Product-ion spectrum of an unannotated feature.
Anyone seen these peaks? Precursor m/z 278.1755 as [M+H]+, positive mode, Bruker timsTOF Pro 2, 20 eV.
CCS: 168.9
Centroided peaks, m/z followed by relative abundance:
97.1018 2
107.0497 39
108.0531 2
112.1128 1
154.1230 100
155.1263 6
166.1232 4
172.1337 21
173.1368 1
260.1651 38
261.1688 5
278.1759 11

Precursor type [M+H]+; M(neutral) = 278.1755 - 1.0073 = 277.1682 Da.
Within 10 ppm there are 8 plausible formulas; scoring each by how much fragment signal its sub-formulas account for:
C16H23NO3 +1.6 ppm, 93%
C10H24N5O2P +5.3 ppm, 76%
C9H20FN7O2 +7.1 ppm, 59%
The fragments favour C16H23NO3 (+1.6 ppm; RDBE 6).
Fragment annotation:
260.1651 C16H22NO2+, loss of water (H2O)
172.1337 C9H18NO2+, loss of C7H6O
166.1232 C10H16NO+, loss of C6H8O2
154.1230 C9H16NO+, loss of C7H8O2
107.0497 C7H7O+, loss of C9H17NO2; hydroxybenzyl
Pretty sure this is c1cc(O)ccc1CN(C)C(=O)CC1CCCCC1O - formula checks out as C16H23NO3.
